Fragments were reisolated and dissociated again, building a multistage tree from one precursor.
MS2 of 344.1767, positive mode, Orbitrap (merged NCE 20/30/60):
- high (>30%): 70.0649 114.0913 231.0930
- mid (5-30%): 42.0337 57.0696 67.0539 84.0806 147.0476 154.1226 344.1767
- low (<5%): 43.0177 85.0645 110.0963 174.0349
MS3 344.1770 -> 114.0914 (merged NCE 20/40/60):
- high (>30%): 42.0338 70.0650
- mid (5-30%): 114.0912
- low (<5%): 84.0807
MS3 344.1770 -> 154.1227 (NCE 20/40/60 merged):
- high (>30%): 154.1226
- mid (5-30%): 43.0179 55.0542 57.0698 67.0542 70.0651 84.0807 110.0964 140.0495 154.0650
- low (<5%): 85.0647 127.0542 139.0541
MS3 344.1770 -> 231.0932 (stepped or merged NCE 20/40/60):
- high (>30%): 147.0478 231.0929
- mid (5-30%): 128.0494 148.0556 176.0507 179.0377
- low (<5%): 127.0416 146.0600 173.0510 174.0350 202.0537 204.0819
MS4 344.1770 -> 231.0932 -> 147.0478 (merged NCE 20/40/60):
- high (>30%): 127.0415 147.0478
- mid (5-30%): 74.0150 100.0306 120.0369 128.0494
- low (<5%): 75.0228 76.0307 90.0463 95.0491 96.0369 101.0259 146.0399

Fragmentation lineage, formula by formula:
C19H23FN3O2+ -(C13H11FN2O)-> C6H12NO+
C19H23FN3O2+ -(C10H7FN2O)-> C9H16NO+
C19H23FN3O2+ -(C6H11NO)-> C13H12FN2O+ -(C4H6NO)-> C9H6FN+
Adduct: [M+H]+
Formula: C19H22FN3O2
Smiles: O=C(NCC1CCN1C1CCOCC1)c1cc(F)c2ncccc2c1
